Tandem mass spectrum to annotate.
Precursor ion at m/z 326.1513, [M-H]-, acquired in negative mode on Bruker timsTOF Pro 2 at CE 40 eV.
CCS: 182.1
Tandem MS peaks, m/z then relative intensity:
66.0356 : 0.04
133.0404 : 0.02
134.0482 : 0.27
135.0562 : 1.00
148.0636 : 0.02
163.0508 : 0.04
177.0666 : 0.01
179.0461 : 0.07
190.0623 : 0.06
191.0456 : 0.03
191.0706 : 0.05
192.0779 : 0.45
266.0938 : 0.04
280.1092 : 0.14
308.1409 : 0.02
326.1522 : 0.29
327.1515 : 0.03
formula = C18H21N3O3
smiles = CN(C(=O)c1cc(=O)[nH]c(C2CC2)n1)C(CCO)c1ccccc1
